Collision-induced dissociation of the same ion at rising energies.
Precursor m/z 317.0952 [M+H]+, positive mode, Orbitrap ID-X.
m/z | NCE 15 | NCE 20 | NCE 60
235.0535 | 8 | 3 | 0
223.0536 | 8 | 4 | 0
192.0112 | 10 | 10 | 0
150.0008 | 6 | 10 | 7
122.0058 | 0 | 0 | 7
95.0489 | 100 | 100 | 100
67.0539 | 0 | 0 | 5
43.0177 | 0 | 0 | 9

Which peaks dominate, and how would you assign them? 95.0489 C6H7O+
Give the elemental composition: C16H16N2O3S
Inferred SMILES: o1nc(-c2cccs2)c(C(=O)N(C)Cc2ccc(C)o2)c1C
